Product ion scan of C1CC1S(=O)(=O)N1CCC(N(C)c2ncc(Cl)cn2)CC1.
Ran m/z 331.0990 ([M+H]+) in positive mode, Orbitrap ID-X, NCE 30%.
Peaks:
above 30% of base peak: 134.0269; 188.0740
5-30%: 82.0649; 124.1119; 144.0322; 331.0994
below 5%: 83.0728; 84.0806; 96.0806; 105.0004
